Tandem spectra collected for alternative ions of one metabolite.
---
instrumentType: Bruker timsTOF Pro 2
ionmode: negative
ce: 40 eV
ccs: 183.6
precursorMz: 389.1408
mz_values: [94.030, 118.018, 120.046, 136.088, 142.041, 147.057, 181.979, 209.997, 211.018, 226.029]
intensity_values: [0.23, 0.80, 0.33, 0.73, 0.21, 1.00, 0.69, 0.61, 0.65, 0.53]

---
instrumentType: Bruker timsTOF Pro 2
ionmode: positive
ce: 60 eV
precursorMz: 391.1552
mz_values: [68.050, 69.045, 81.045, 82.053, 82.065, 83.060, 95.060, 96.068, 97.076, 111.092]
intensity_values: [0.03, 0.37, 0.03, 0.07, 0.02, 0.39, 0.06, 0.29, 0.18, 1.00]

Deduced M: 390.1481 from 389.1408 as [M-H]-, 390.1479 from 391.1552 as [M+H]+.
Proposed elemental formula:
C17H22N6O3S
Assign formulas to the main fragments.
from the [M+H]+ precursor, 111.092 C6H11N2+, 97.076 C5H9N2+, 96.068 C5H8N2+, 83.060 C4H7N2+, 69.045 C3H5N2+
Structure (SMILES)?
CCc1noc2ncc(S(=O)(=O)N3CCN(CC)C(c4ncc[nH]4)C3)cc12
